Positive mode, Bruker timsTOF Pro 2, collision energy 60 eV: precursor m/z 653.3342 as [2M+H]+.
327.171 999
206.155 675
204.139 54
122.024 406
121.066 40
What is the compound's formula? C19H22N2O3. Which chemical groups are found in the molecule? amide; methoxy; benzene ring; pyridine; piperidine. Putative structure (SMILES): COc1ccc(CC2CCN(C(=O)c3ccc(O)nc3)CC2)cc1. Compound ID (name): 5-{4-[(4-methoxyphenyl)methyl]piperidine-1-carbonyl}pyridin-2-ol.
